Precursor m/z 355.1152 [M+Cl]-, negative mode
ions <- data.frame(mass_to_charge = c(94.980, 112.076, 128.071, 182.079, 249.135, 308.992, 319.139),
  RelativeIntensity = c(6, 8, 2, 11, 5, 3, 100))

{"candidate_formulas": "C11H16N10O2 (+0.1 ppm), C13H19F3N4O2 (-0.7 ppm), C16H21FN4S (-4.1 ppm), C17H27Cl2F (-5.0 ppm); 18 CHNOPSFCl formulas within 5 ppm", "formula": "C13H19F3N4O2", "smiles": "Cc1cc(NC(=O)N2CCCC(O)(C(F)(F)F)CC2)n(C)n1", "instrument": "Orbitrap ID-X", "collision_energy": "20% (normalized)"}
